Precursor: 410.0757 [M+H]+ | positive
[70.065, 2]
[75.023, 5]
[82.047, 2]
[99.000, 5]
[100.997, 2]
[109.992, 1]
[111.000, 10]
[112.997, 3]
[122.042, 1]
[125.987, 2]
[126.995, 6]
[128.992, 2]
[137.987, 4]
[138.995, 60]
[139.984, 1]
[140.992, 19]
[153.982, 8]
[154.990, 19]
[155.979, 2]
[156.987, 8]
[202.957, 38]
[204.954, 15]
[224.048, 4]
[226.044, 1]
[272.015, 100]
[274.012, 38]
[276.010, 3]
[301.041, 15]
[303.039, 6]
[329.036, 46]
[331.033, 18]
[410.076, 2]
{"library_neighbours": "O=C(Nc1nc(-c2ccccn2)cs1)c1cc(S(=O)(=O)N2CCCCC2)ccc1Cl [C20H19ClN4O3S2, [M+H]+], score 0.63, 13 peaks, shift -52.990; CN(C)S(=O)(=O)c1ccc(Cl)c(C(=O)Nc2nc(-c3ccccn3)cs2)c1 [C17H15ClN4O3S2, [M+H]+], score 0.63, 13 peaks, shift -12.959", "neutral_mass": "409.0675", "formula": "C15H18ClF2N3O4S", "groups": "amide, sulfonamide, benzene ring, pyrrolidine, aryl chloride", "smiles": "c1(C(=O)NCC(=O)NCC(F)F)cc(S(=O)(=O)N2CCCC2)ccc1Cl", "instrument": "Bruker timsTOF Pro 2", "collision_energy": "stepped 20/40/60 eV", "ccs": "198.8"}
